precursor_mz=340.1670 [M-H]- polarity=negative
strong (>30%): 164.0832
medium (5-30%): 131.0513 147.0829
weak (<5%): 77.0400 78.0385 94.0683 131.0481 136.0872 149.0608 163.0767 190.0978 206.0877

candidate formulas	C19H23N3O3 (+1.0 ppm), C12H23N9OS (-1.0 ppm), C16H27ClF3NO (+2.8 ppm), C16H27N3O3S (-8.9 ppm), C16H33Cl2NS (+9.4 ppm); 42 CHNOPSFCl formulas within 10 ppm
formula	C19H23N3O3
fragments	190.0978 C10H12N3O-, 164.0832 C8H10N3O-, 147.0829 C10H11O-, 136.0872 C7H10N3-, 131.0513 C9H7O-, 77.0400 C6H5-
smiles	Cn1nc2c(cc1=O)CN(C(=O)C(C)(O)CCc1ccccc1)CC2
instrument	Bruker timsTOF Pro 2
collision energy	40 eV
ccs	183.7
